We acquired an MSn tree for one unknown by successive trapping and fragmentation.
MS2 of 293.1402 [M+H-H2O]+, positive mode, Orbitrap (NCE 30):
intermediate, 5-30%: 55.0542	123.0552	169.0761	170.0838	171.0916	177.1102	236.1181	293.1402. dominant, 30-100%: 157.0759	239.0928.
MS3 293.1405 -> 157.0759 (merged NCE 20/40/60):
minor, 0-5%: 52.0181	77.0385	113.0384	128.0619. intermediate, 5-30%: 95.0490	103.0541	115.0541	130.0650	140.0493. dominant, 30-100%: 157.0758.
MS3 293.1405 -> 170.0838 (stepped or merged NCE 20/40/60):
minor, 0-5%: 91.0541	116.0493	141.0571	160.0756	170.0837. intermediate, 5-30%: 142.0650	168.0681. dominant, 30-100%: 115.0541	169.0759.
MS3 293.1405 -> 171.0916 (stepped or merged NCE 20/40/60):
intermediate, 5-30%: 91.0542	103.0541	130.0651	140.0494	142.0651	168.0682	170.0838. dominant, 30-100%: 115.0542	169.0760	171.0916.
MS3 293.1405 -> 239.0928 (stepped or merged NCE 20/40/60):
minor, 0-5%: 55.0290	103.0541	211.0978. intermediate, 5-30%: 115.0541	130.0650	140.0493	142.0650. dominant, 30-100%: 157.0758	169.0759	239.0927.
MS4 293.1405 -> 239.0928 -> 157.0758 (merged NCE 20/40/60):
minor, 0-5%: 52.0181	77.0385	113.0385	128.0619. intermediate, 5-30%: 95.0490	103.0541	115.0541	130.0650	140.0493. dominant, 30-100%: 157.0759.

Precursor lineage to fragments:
C17H17N4O+ -(C7H8N2O)-> C10H9N2+
C17H17N4O+ -(C6H7N2O)-> C11H10N2+
C17H17N4O+ -(C6H6N2O)-> C11H11N2+
C17H17N4O+ -(C4H6)-> C13H11N4O+ -(C3H2N2O)-> C10H9N2+
{"formula": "C17H18N4O2", "smiles": "OC(c1ccccc1)c1cnn(Cc2nc(CC3CC3)no2)c1"}
